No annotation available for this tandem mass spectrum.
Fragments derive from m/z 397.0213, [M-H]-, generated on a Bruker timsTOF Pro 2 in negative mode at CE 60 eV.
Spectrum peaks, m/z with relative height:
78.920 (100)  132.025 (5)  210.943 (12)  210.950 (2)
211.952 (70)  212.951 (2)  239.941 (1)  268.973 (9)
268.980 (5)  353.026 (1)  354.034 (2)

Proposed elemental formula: C16H16BrFN2O4
Putative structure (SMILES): O=C(O)CN(C(=O)c1cc2c(F)cc(Br)cc2[nH]1)C1CCOCC1
